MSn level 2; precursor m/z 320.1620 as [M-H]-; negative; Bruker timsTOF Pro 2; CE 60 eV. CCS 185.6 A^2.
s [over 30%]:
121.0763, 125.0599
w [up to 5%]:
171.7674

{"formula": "C16H23N3O4", "precursor_ion": "C16H22N3O4-", "fragments": "125.0599 C7H9O2-; 121.0763 C7H9N2-", "groups": "carboxylic acid; amide; pyrazole", "smiles": "O=C(O)C(CNC(=O)c1cc(C2CC2)n(C)n1)C1CCOCC1"}
